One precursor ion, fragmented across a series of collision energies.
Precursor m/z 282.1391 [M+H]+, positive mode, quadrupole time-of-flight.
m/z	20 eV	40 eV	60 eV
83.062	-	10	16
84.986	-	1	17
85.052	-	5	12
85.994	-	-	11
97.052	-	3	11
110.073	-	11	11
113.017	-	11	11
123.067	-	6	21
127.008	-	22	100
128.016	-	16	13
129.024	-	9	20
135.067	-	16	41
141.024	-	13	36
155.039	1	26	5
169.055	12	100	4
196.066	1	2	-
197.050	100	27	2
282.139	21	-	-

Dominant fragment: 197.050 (C7H9N4OS+) at low energy, 127.008 (C3H3N4S+) at high energy.
Formula	C12H19N5OS
Name	2-{[5-amino-4-(prop-2-en-1-yl)-4H-1,2,4-triazol-3-yl]sulfanyl}-N-(cyclobutylmethyl)acetamide
Smiles	C=CCn1c(N)nnc1SCC(=O)NCC1CCC1
